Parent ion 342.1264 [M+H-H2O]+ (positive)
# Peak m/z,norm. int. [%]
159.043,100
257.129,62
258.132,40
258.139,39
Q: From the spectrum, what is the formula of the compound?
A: C20H22ClNO3
Q: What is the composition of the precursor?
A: C20H21ClNO2+
Q: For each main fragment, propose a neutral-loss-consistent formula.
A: 159.043 C10H7O2+
Q: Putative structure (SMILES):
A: CC(Oc1cccc(CO)c1)C(=O)N1CC(Cc2ccccc2Cl)C1
Q: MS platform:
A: Bruker timsTOF Pro 2
Q: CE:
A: 20/40/60 eV combined
Q: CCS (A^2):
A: 178.3
